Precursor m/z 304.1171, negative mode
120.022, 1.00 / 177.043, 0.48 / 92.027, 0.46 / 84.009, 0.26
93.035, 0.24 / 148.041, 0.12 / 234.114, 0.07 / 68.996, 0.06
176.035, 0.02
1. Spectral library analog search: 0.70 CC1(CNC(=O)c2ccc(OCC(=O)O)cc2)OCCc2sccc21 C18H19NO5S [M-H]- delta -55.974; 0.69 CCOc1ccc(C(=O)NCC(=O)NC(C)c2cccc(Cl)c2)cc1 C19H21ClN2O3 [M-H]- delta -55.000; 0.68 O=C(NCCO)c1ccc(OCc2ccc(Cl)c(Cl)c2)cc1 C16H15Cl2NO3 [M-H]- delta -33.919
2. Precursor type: [M-H]-
3. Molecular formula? C14H18F3NO3
4. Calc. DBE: 5
5. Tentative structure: CC(C)(C)Oc1ccc(C(=O)NCC(O)C(F)(F)F)cc1
6. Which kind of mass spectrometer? Bruker timsTOF Pro 2
7. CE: 40 eV
8. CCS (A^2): 172.6
